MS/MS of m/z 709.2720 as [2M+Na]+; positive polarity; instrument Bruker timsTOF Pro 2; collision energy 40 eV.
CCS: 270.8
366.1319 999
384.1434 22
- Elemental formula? C19H21NO5
- Main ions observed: 366.1319 C19H21NNaO5+
